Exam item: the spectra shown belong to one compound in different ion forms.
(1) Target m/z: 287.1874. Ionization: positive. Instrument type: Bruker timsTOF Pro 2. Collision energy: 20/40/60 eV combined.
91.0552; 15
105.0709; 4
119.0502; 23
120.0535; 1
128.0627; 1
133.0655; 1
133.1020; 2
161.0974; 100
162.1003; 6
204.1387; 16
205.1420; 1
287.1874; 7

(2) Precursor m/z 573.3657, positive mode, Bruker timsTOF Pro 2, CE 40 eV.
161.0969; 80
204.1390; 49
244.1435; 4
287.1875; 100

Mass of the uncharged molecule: 286.1801 from 287.1874 as [M+H]+, 286.1792 from 573.3657 as [2M+H]+.
Q: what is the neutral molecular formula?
C16H22N4O
Major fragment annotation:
from the [2M+H]+ precursor, 287.1875 C16H23N4O+; 204.1390 C13H18NO+; 161.0969 C11H13O+
SMILES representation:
O1c2c(CN(C)Cc3nncn3C)cccc2CC1(C)C
